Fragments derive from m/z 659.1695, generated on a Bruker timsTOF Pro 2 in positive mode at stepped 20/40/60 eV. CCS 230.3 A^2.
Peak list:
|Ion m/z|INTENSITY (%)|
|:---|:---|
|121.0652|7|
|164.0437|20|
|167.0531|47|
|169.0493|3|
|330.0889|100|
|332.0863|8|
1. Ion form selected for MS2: [2M+H]+
2. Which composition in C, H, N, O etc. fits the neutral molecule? C14H14F3N3OS
3. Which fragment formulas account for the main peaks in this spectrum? 167.0531 C9H11OS+
4. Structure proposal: CC(Nc1nccc(C(F)(F)F)n1)c1ccc(S(C)=O)cc1
